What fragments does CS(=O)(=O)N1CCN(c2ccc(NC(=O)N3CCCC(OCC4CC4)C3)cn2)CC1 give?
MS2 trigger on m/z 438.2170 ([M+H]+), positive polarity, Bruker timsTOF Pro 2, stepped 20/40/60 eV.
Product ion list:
**LARGE, >30%** 438.2190 [C20H32N5O4S+] / 283.0872 / 136.0515 [C6H6N3O+]
**MEDIUM, 5-30%** 162.0669 [C8H8N3O+] / 135.0440 [C8H7O2+] / 148.0517 [C7H6N3O+] / 204.1016
**SMALL, <5%** 384.1713 [C16H26N5O4S+]
CCS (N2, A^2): 208.3
